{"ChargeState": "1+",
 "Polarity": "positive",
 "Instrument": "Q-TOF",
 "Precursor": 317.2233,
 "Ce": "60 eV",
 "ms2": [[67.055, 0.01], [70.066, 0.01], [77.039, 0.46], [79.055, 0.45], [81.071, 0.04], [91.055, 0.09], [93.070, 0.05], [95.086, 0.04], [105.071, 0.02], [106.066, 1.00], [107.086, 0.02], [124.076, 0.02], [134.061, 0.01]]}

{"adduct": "[M+H]+", "formula": "C19H28N2O2", "smiles": "Cc1ccc(C(=O)N2CCCC2C2CC(C)CCC2O)nc1C", "name": "2-[1-(5,6-dimethylpyridine-2-carbonyl)pyrrolidin-2-yl]-4-methylcyclohexan-1-ol"}
